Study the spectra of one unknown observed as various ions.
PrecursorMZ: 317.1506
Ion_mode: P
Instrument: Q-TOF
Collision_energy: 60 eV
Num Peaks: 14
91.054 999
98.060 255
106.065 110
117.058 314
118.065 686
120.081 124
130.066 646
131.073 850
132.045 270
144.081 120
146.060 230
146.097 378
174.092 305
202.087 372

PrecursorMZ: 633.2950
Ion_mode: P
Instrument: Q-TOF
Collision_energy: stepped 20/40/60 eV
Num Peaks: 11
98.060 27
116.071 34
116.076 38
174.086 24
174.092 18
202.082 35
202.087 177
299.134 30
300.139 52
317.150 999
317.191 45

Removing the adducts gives 316.1433 from 317.1506 as [M+H]+; 316.1439 from 633.2950 as [2M+H]+.
{"formula": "C17H20N2O4", "fragments": "from the [M+H]+ precursor, 146.097 C10H12N+; 131.073 C9H9N+; 130.066 C9H8N+; 118.065 C8H8N+; 91.054 C7H7+", "smiles": "c1cc(C)ccc1N1CCC(C(=O)N2CCC(C(=O)O)C2)C1=O", "name": "1-[1-(4-methylphenyl)-2-oxopyrrolidine-3-carbonyl]pyrrolidine-3-carboxylic acid"}
